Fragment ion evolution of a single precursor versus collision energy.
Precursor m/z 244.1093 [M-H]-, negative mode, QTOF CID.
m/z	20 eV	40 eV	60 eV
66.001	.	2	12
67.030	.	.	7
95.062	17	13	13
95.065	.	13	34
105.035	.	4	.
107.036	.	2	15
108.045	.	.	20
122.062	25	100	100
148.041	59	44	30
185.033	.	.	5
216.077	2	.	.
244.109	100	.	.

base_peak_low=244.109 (C13H14N3O2-); base_peak_high=122.062 (C7H8NO-)
Give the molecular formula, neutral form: C13H15N3O2
Connectivity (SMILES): CCn1cc(C(=O)Nc2ccc(C)c(O)c2)cn1
